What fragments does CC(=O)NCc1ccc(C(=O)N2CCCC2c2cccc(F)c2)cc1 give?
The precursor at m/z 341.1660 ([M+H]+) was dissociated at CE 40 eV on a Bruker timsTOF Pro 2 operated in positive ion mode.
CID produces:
strong (>30%): 91.0549 134.0606 176.0715
medium (5-30%): 106.0660 109.0456 118.0422 148.0738 149.0771 164.0881 254.1342 282.1289
